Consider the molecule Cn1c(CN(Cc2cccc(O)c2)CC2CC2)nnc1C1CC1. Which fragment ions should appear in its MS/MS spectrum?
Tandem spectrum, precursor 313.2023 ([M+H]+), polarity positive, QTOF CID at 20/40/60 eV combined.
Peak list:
77.039:9 79.055:4 107.049:82 136.077:7 161.096:5 190.123:100 313.202:10
Collision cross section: 173.3
